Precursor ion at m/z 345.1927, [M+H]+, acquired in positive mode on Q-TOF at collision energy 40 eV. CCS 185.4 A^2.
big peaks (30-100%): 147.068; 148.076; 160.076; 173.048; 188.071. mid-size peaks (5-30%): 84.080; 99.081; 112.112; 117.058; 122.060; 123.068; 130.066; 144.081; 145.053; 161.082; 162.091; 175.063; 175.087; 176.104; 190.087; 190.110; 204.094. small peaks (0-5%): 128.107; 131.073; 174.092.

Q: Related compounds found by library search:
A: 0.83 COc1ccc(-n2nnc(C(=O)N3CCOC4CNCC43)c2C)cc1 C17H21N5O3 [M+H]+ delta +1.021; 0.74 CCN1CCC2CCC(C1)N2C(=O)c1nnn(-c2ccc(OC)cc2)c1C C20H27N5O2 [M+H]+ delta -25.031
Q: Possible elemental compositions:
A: C18H24N4O3 (+1.7 ppm), C14H29FO8 (+2.3 ppm), C12H26F2N4O5 (-4.9 ppm), C11H29FN6OS2 (+7.5 ppm), C18H29FO3S (+9.5 ppm); 43 CHNOPSFCl formulas within 10 ppm
Q: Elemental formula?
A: C18H24N4O3
Q: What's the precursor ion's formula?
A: C18H25N4O3+
Q: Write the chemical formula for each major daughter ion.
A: 175.063 C8H7N4O+; 161.082 C8H9N4+; 147.068 C7H7N4+; 145.053 C7H5N4+; 99.081 C6H11O+
Q: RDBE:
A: 9
Q: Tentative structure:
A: C1(C(C)N(C)C(=O)c2nnn(-c3ccc(OC)cc3)c2C)CCCO1
